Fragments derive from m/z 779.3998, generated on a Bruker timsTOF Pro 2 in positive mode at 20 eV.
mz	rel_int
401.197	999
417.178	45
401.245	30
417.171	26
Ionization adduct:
[2M+Na]+
Candidate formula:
C22H26N4O2
Looking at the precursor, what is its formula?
C44H52N8NaO4+
